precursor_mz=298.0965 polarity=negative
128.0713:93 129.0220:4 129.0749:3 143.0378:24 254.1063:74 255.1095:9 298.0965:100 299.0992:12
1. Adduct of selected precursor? [M-H]-
2. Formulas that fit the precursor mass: C13H18ClN3O3 (+0.4 ppm), C12H18N3O4P (+0.9 ppm), C9H19F2N5S2 (-4.1 ppm), C11H17ClF3N3O (+8.5 ppm); 32 CHNOPSFCl formulas within 10 ppm
3. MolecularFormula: C13H18ClN3O3
4. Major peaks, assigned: 254.1063 C12H17ClN3O-; 143.0378 C6H8ClN2-; 128.0713 C6H10NO2-
5. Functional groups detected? carboxylic acid; amide; piperidine; pyrazole; aryl chloride
6. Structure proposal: Cc1nn(CC(=O)N2CCCC(C(=O)O)C2)c(C)c1Cl
7. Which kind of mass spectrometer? Bruker timsTOF Pro 2
8. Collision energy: 20/40/60 eV combined
9. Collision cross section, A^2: 170.3
